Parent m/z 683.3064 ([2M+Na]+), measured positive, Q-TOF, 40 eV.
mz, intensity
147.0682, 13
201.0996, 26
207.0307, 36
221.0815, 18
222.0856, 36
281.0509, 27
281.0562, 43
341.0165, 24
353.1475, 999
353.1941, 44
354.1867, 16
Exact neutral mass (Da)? 330.1580
Candidate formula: C18H22N2O4
Annotated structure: CC(=O)Nc1c(C)ccc(NC(=O)C2CC=CCC2C(=O)O)c1C
